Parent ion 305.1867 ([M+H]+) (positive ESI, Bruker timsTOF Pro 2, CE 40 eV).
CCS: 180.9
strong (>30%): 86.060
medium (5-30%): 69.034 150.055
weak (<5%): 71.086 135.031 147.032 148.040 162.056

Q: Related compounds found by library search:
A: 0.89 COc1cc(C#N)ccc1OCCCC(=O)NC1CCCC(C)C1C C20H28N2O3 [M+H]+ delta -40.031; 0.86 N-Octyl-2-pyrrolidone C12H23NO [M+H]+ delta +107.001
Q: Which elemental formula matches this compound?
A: C17H24N2O3
Q: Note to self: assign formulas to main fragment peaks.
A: 150.055 C8H8NO2+; 86.060 C4H8NO+; 69.034 C4H5O+
Q: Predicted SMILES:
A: CCC(C)(C)NC(=O)CCCOc1ccc(C#N)cc1OC
